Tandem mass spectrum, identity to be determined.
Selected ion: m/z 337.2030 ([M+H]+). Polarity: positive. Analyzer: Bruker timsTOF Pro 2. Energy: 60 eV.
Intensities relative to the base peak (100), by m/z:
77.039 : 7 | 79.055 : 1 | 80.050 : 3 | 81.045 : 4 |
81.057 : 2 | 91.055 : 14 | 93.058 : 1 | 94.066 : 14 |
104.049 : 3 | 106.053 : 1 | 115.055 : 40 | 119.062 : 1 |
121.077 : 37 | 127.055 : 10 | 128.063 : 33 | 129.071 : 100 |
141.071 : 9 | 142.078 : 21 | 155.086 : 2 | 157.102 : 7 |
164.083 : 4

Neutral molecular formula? C20H24N4O
Molecular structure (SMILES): O=C(NCC1CC12CCc1ccccc12)NC1CCc2[nH]ncc2C1
State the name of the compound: 3-({2',3'-dihydrospiro[cyclopropane-1,1'-inden]-3-yl}methyl)-1-(4,5,6,7-tetrahydro-1H-indazol-5-yl)urea
